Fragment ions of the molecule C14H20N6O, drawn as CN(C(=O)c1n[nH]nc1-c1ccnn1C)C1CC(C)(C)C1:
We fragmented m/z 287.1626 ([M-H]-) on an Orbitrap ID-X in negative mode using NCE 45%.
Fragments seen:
<m_z>92.025 93.045 98.035 120.056 121.051 146.072 231.099 287.162</m_z>
<RelativeIntensity>9.4 5.7 6.1 6.5 21.2 100.0 37.2 28.9</RelativeIntensity>
